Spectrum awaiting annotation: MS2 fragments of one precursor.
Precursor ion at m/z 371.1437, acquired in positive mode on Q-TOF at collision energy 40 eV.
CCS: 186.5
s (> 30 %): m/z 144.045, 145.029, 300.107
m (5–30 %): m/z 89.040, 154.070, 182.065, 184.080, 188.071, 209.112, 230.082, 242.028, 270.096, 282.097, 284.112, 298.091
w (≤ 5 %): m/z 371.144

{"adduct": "[M+H]+", "formula": "C20H22N2O3S", "smiles": "CC(C)(C)c1csc(C2CN(C(=O)c3cc4ccccc4o3)CCO2)n1", "name": "4-(1-benzofuran-2-carbonyl)-2-(4-tert-butyl-1,3-thiazol-2-yl)morpholine"}
